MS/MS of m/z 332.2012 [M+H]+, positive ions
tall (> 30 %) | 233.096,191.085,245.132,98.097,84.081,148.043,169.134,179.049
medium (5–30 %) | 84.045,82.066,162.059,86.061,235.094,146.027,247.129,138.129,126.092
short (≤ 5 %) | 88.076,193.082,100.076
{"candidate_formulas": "C10H24F3N7O2 (-1.3 ppm), C13H23F2N7O (+2.1 ppm), C15H29N3O3S (+2.9 ppm), C12H25N7O4 (-8.7 ppm), C14H28F3NO4 (-9.4 ppm); 22 CHNOPSFCl formulas within 10 ppm", "formula": "C15H29N3O3S", "precursor_ion": "C15H30N3O3S+", "fragments": "245.132 C11H21N2O2S+; 233.096 C9H17N2O3S+; 148.043 C5H10NO2S+; 98.097 C6H12N+; 84.081 C5H10N+", "neutral_losses": "C4H9NO (morpholine) to 245.132", "groups": "tertiary amine; sulfonamide; piperidine; morpholine", "smiles": "CC1CCN(S(=O)(=O)N2CCC(N3CCOCC3)CC2)CC1", "instrument": "Bruker timsTOF Pro 2", "collision_energy": "40 eV", "ccs": "174.4"}
